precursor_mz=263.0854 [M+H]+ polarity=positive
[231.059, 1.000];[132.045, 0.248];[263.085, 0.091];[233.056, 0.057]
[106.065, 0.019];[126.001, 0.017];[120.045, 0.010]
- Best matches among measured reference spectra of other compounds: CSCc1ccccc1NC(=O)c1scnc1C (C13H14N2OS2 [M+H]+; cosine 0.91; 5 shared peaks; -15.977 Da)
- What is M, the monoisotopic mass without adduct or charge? 262.0776
- Formula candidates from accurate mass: C11H8F2N6 (+1.0 ppm), C13H14N2O2S (+2.0 ppm), C10H15FN2O3S (-2.4 ppm), C7H17Cl2FN4O (+6.8 ppm); 32 CHNOPSFCl formulas within 10 ppm
- Neutral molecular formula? C13H14N2O2S
- Structure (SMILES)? COCc1ccccc1NC(=O)c1scnc1C
- Which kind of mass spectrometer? Bruker timsTOF Pro 2
- Which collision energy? 20 eV
- CCS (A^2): 159.7
